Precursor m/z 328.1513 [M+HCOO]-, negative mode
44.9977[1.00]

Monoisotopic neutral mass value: 283.1532. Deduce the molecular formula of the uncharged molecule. C13H21N3O4. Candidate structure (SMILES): C1(C(=O)N2CCN(C(=O)COC)CC2)CCCC(=O)N1. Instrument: Orbitrap ID-X. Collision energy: 60% (normalized).
